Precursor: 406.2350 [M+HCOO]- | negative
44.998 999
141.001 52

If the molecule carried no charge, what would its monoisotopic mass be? 361.2365. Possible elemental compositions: C20H31N3O3 (+0.7 ppm), C10H29F2N9O3 (+1.8 ppm), C17H32FN3O4 (-2.5 ppm), C15H32ClN7O (+3.1 ppm), C15H31F4N3O2 (+4.3 ppm); 11 CHNOPSFCl formulas within 5 ppm. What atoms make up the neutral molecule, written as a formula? C20H31N3O3. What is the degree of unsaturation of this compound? 7. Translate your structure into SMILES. c1(OC)cccc(CCCNC(=O)N2CCN(C(=O)C(C)(C)C)CC2)c1. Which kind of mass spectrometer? Orbitrap ID-X. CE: NCE 60%.
